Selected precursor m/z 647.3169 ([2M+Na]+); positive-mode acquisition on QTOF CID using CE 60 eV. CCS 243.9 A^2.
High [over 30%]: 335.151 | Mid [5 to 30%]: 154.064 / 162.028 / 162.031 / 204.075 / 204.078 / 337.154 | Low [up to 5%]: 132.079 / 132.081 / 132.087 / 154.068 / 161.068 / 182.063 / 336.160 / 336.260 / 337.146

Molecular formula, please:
C14H24N4O2S
Assigned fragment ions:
335.151 C14H24N4NaO2S+, 204.075 C8H11N3NaO2+, 162.028 C5H5N3NaO2+
Contained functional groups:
urea; thioether
Identify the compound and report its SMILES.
CC(C)c1noc(CCNC(=O)N2CCSCCC2C)n1
